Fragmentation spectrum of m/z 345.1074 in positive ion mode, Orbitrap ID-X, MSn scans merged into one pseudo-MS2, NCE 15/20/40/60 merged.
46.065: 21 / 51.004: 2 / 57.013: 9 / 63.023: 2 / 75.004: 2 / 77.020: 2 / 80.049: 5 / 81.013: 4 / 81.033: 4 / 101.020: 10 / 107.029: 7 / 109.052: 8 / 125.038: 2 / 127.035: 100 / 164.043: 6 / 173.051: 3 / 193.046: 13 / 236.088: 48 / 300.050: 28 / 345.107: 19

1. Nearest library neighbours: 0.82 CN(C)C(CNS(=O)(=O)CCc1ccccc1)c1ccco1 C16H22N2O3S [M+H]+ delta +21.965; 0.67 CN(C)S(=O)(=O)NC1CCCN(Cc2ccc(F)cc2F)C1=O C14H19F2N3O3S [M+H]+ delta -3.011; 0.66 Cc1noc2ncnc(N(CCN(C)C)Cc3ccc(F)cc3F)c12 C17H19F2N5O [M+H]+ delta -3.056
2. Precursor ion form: [M+H]+
3. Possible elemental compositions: C26H13F (0.0 ppm), C15H18F2N2O3S (-1.4 ppm), C9H19F2N6O2PS (+1.6 ppm), C7H17ClF4N6O3 (+4.2 ppm); 45 CHNOPSFCl formulas within 5 ppm
4. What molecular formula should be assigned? C15H18F2N2O3S
5. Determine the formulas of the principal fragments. 300.050 C13H12F2NO3S+, 127.035 C7H5F2+, 109.052 C6H7NO+, 107.029 C7H4F+, 81.033 C5H5O+, 80.049 C5H6N+, 46.065 C2H8N+
6. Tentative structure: Fc1ccc(F)cc1CS(=O)(=O)NCC(c1ccco1)N(C)C
